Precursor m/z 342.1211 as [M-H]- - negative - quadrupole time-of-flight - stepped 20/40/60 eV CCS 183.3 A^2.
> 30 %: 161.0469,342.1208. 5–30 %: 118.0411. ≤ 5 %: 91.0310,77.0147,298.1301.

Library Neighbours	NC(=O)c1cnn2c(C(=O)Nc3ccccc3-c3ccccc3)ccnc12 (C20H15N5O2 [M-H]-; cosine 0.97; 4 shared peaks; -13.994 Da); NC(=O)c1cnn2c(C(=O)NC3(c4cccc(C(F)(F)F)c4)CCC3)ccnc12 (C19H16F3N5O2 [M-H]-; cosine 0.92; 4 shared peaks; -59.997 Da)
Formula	C16H17N5O4
Groups	carboxylic acid, amide, pyrrolidine, pyrazole, pyrimidine
Smiles	NC(=O)c1cnn2c(C(=O)N3CC4CCCC4(C(=O)O)C3)ccnc12
Name	(3aS,6aR)-2-{3-carbamoylpyrazolo[1,5-a]pyrimidine-7-carbonyl}-octahydrocyclopenta[c]pyrrole-3a-carboxylic acid
